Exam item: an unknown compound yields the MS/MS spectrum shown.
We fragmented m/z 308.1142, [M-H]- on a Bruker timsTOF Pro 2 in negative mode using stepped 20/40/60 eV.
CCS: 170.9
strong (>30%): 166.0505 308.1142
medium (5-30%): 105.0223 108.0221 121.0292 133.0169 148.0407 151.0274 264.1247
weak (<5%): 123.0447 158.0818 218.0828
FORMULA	C15H19NO6
SMILES	COc1ccc(C(=O)NC2(CC(=O)O)CCOCC2)c(O)c1
NAME	2-[4-(2-hydroxy-4-methoxybenzamido)oxan-4-yl]acetic acid
